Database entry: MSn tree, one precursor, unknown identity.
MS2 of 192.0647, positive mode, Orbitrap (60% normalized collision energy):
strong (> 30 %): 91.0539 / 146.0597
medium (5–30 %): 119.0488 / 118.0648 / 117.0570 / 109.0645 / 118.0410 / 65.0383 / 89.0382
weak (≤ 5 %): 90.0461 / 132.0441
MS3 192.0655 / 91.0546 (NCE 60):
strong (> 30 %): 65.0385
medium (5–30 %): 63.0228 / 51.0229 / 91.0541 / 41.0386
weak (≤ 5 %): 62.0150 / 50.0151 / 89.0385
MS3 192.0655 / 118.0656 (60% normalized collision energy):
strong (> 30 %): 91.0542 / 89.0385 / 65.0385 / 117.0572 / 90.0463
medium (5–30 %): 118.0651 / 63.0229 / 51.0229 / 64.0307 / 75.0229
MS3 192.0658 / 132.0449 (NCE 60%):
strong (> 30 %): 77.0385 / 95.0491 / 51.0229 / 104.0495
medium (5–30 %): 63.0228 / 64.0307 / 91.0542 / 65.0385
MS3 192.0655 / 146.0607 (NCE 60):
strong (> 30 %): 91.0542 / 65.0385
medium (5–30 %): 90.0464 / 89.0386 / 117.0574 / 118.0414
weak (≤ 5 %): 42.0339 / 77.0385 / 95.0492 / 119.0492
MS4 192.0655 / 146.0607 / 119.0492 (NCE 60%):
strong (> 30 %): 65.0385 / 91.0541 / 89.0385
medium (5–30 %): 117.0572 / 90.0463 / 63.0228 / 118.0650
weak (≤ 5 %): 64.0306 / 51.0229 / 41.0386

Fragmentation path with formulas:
C10H10NO3+, minus C3H3NO3 gives C7H7+
C10H10NO3+, minus C2H2O3 gives C8H8N+
C10H10NO3+, minus C2H4O2 gives C8H6NO+
C10H10NO3+, minus CH2O2 gives C9H8NO+, minus CHN gives C8H7O+
Fragmented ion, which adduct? [M+H]+. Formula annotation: C10H9NO3. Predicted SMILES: c12ccccc1CN(CC(=O)O)C2=O.
